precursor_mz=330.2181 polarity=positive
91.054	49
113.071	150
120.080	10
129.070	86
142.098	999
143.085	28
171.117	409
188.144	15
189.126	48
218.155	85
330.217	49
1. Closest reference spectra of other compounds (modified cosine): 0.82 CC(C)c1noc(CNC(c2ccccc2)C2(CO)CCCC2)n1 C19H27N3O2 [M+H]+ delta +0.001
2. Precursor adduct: [M+H]+
3. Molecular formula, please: C19H27N3O2
4. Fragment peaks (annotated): 218.155 C14H20NO+; 189.126 C13H17O+; 171.117 C13H15+; 142.098 C6H12N3O+; 129.070 C10H9+; 113.071 C5H9N2O+; 91.054 C7H7+
5. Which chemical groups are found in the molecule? alcohol, secondary amine, benzene ring
6. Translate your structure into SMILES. CC(C)c1nnc(CNC(c2ccccc2)C2(CO)CCCC2)o1
7. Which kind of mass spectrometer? Bruker timsTOF Pro 2
8. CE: 20 eV
9. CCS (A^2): 185.2
